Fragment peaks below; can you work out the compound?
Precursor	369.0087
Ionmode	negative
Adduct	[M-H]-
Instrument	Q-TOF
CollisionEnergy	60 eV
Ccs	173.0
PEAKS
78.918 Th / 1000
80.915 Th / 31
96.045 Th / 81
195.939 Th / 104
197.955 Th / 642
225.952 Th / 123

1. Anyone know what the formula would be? C14H15BrN2O5
2. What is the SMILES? CN(CC(=O)O)C(=O)CCN1C(=O)COc2cc(Br)ccc21
